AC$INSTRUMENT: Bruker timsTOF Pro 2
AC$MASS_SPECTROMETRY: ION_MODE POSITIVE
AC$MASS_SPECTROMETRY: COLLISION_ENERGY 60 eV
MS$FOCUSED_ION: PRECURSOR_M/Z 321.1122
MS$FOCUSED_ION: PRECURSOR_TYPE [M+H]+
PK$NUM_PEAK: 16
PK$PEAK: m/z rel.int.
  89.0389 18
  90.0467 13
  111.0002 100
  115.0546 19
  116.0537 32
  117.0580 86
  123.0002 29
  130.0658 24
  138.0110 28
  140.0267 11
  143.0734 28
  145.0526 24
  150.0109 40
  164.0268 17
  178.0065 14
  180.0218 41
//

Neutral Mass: 320.1040
Precursor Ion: C15H18ClN4O2+
Fragments: 111.0002 C6H4Cl+
Formula: C15H17ClN4O2
Rdbe: 9
Groups: amide; benzene ring; aryl chloride
Smiles: CC1CCOCCN1C(=O)c1cn(-c2cccc(Cl)c2)nn1
